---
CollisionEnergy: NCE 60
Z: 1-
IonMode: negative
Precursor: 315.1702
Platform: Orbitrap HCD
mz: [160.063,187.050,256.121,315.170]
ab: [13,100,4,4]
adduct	[M-H]-
neutral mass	316.1787
candidate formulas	C13H24F4N2O2 (+0.3 ppm), C16H26F2N2S (-3.2 ppm), C18H24N2O3 (-3.8 ppm); 14 CHNOPSFCl formulas within 5 ppm
formula	C18H24N2O3
fragments	256.121 C15H16N2O2-, 187.050 C10H7N2O2-, 160.063 C9H8N2O-
name	N-[1-(2-METHOXYETHYL)-2-OXO-1,2,3,4-TETRAHYDROQUINOLIN-6-YL]CYCLOPENTANECARBOXAMIDE
smiles	COCCN1C(=O)CCc2cc(NC(=O)C3CCCC3)ccc21
